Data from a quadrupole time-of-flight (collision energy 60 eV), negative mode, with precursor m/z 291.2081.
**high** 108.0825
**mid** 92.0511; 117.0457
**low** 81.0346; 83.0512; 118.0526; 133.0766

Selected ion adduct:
[M-H]-
Neutral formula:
C17H28N2O2
Identify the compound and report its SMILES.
CC(C)c1[nH]ccc1C(=O)NCC(C)(C)C1(O)CCCC1
